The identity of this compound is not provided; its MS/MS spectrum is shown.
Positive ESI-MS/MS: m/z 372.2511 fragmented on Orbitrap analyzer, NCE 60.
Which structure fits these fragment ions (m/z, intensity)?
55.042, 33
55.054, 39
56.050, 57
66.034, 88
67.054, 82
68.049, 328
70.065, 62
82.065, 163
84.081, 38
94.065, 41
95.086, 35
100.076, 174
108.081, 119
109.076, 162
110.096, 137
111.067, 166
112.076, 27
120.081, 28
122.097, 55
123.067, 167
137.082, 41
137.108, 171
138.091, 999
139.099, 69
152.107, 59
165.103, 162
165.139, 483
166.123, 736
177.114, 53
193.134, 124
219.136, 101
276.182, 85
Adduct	[M+H]+
Formula	C19H29N7O
Smiles	Cc1cc(C)n(Cc2nnc(N3CCC(N4CCCCC4=O)CC3)n2C)n1
